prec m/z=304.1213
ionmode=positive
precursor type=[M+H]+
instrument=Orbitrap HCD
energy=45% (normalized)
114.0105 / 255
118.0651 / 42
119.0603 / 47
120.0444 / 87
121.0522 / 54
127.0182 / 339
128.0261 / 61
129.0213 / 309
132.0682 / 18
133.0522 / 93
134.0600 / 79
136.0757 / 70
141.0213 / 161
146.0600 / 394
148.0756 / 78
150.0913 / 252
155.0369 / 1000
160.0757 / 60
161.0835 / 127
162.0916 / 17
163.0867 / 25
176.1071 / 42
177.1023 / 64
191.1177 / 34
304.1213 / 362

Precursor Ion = C16H19ClN3O+
Formula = C16H18ClN3O
Smiles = COc1ccccc1N1CCN(c2ccncc2Cl)CC1
